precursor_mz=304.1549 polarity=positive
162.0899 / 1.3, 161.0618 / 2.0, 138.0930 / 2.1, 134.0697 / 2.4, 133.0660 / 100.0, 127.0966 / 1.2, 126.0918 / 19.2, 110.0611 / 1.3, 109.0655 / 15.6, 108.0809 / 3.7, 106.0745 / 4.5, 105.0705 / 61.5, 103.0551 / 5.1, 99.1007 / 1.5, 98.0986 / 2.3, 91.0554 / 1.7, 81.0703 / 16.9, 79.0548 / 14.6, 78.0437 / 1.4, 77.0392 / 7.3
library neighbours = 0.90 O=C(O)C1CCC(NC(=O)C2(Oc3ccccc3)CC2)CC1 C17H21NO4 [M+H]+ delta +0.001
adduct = [M+H]+
candidate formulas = C17H21NO4 (+1.9 ppm), C10H18F5N5 (-2.0 ppm), C12H22ClN5O2 (+4.7 ppm), C11H22N5O3P (+5.3 ppm), C15H20F3NO2 (+9.9 ppm); 23 CHNOPSFCl formulas within 10 ppm
formula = C17H21NO4
diagnostic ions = 77.0392 = phenyl
rdbe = 8
groups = carboxylic acid; amide; benzene ring
smiles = O=C(O)C(CNC(=O)C1COc2ccccc2C1)CC1CC1
instrument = Bruker timsTOF Pro 2
collision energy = 40 eV
ccs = 166.4
